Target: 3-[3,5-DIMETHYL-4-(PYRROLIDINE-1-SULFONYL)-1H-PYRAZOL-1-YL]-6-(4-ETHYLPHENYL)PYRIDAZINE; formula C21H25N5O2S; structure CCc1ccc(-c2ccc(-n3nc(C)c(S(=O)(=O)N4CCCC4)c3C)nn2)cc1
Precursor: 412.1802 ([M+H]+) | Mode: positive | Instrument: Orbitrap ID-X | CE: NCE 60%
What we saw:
Peak m/z: 323.096 293.140 279.160 278.152 277.145 249.138 236.118 235.122 226.134 225.114 224.118 210.102 185.107 184.099 183.091 169.076 155.060 72.080 70.065
Abund: 5 8 4 3 2 6 23 7 10 5 100 3 12 4 9 2 6 4 3
